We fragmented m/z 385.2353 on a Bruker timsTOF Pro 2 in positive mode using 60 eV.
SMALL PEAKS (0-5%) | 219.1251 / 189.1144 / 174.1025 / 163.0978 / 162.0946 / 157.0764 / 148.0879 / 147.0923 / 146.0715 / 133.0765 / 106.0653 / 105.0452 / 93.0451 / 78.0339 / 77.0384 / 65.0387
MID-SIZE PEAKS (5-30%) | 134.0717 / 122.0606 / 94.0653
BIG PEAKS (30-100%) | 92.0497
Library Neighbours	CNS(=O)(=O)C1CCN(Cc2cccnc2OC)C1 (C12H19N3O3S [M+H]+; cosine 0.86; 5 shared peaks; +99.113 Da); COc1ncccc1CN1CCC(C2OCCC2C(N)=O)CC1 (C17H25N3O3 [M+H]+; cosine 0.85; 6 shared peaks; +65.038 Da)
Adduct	[M+H]+
Neutral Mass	384.2274
Formula	C20H28N6O2
Smiles	COc1ncccc1CNC1CCN(c2nc(C(=O)N(C)C)nc(C)c2C)C1
